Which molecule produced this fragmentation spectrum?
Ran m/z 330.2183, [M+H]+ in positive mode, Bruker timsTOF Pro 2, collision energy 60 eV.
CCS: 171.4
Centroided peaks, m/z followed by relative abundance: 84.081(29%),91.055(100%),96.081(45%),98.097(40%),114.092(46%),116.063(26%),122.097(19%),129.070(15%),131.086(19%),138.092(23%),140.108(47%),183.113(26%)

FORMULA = C19H27N3O2
GROUPS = tertiary amine, urea, benzene ring, morpholine, pyrrolidine
NAME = 1-({hexahydro-1H-pyrrolo[2,1-c][1,4]oxazin-3-yl}methyl)-3-[(2-phenylcyclopropyl)methyl]urea
SMILES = N12CCCC1COC(CNC(=O)NCC1CC1c1ccccc1)C2
